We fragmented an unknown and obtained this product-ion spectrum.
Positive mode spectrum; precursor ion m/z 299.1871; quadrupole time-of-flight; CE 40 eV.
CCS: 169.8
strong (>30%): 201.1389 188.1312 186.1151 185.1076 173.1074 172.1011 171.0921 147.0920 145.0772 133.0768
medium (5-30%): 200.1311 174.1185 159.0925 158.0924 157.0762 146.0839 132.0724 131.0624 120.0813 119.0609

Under [M+H]+, neutral M equals 299.1871 - 1.0073 = 298.1798 Da.
Searched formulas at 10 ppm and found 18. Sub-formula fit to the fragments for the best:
C17H22N4O +1.6 ppm, 92%
C14H23FN4O2 -2.3 ppm, 42%
C15H27N2O2P -4.0 ppm, 35%
C10H19FN10 +6.7 ppm, 81%
C10H27N4O4P +9.5 ppm, 29%
C17H22N4O was retained as the molecular formula: +1.6 ppm, RDBE 9, best fragment agreement.
Observed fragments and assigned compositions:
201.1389 C13H17N2+, loss of C4H6N2O
186.1151 C12H14N2+, loss of C5H9N2O
185.1076 C12H13N2+, loss of C5H10N2O
173.1074 C11H13N2+, loss of C6H10N2O
172.1011 C11H12N2+, loss of C6H11N2O
171.0921 C11H11N2+, loss of C6H12N2O
147.0920 C9H11N2+, loss of C8H12N2O
Likely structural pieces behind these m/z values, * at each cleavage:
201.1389 *CN1CCN(CC2CC2)c2ccccc21
186.1151 *N1CCN(CC2CC2)c2ccccc21
185.1076 *N1CCN(CC2CC2)c2ccccc21
The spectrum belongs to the C17H22N4O compound CCc1nnc(CN2CCN(CC3CC3)c3ccccc32)o1.
